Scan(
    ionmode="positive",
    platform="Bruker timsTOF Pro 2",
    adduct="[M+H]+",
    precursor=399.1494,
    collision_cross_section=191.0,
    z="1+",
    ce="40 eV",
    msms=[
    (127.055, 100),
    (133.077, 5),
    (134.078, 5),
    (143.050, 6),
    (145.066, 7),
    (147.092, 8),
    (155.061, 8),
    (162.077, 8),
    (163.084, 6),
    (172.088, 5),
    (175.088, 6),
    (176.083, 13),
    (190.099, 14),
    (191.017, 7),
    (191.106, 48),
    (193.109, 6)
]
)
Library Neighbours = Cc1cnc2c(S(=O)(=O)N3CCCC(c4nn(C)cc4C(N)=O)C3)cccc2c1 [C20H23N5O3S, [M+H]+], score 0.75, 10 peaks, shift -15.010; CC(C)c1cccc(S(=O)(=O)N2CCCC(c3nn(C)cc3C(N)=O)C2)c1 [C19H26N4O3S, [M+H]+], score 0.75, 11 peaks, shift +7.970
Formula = C20H22N4O3S
Precursor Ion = C20H23N4O3S+
Rdbe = 12
Smiles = c1cccc2c(S(=O)(=O)N3CCCC(c4nn(C)cc4C(N)=O)C3)cccc12
